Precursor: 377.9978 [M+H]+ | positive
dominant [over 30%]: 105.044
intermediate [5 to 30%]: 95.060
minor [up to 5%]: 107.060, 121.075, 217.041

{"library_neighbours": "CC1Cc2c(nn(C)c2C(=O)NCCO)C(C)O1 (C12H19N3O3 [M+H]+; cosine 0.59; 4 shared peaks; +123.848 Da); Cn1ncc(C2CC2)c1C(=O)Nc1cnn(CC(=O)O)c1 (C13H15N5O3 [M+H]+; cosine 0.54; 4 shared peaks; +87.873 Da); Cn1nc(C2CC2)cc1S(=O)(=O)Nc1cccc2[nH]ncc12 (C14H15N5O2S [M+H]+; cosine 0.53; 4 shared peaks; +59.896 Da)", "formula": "C15H9Cl2N5OS", "smiles": "Clc1ccc(OCc2nn3c(-c4ccncc4)nnc3s2)c(Cl)c1", "instrument": "Orbitrap ID-X", "collision_energy": "NCE 60%"}
